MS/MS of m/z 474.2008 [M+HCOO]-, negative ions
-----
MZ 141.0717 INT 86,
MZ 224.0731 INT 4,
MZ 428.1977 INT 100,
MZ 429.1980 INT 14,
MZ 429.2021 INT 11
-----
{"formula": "C26H27N3O3", "fragments": "428.1977 C26H26N3O3-, 224.0731 C14H10NO2-, 141.0717 C11H9-", "smiles": "CN(C(=O)CNC(=O)Cc1cccc2ccccc12)C1CCN(Cc2ccccc2)C1=O", "instrument": "Bruker timsTOF Pro 2", "collision_energy": "stepped 20/40/60 eV", "ccs": "213.6"}
